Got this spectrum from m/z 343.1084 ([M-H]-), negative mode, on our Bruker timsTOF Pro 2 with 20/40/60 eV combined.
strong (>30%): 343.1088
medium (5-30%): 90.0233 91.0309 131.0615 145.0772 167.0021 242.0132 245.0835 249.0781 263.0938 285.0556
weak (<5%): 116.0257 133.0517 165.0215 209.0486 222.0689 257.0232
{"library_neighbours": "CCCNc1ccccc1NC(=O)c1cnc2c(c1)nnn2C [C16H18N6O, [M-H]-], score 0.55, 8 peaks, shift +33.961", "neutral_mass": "344.1152", "candidate_formulas": "C16H17ClN6O (+1.3 ppm), C11H22F2N4O2S2 (+1.3 ppm), C12H25ClN2O5S (-4.6 ppm), C9H22ClN6O4P (+8.2 ppm); 81 CHNOPSFCl formulas within 10 ppm", "formula": "C16H17ClN6O", "fragments": "209.0486 C10H10ClN2O-; 167.0021 C7H4ClN2O-; 145.0772 C9H9N2-; 131.0615 C8H7N2-; 116.0257 C6H2N3-", "groups": "amide; aniline nitrogen; benzene ring; pyridine; aryl chloride", "smiles": "CC(C)Nc1c(Cl)cccc1NC(=O)c1cnc2c(c1)nnn2C"}
